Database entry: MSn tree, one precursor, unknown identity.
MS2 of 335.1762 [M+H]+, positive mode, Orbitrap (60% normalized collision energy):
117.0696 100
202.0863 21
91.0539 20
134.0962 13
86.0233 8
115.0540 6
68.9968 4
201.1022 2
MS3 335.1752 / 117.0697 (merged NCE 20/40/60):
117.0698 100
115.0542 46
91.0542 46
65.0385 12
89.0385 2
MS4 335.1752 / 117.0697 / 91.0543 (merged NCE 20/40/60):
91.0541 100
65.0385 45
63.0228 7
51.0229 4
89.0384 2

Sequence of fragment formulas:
C21H23N2O2+, minus C12H14N2O2 gives C9H9+, minus C2H2 gives C7H7+
formula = C21H22N2O2
smiles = c1ccc(CC2COC(CC3=NC(Cc4ccccc4)CO3)=N2)cc1
